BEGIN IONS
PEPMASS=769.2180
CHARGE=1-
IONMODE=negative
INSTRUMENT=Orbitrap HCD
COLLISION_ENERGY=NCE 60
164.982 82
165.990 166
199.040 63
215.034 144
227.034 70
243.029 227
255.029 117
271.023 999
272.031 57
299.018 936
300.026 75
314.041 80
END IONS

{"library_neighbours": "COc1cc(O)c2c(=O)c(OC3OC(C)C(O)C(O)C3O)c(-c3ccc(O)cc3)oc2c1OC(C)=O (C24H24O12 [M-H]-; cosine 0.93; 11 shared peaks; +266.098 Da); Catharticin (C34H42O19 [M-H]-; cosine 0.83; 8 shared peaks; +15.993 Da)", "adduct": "[M-H]-", "neutral_mass": "770.2269", "formula": "C34H42O20", "fragments": "314.041 C16H10O7-; 300.026 C15H8O7-; 299.018 C15H7O7-; 271.023 C14H7O6-; 255.029 C14H7O5-", "smiles": "COc1c(O)cc2oc(-c3ccc(O)cc3)c(OC3OC(COC4OC(C)C(O)C(O)C4O)C(O)C(O)C3OC3OC(C)C(O)C(O)C3O)c(=O)c2c1O"}
